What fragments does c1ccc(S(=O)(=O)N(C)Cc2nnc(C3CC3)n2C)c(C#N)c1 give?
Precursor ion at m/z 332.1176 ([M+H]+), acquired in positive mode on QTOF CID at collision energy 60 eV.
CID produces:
Peak m/z,Int.,Annotation
81.0449,17,C4H5N2+
82.0654,40,
102.0340,76,C7H4N+
122.0718,100,C6H8N3+
124.0874,46,C6H10N3+
130.0401,16,C7H4N3+
136.0877,80,C7H10N3+
151.0985,61,C7H11N4+
CCS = 169.6
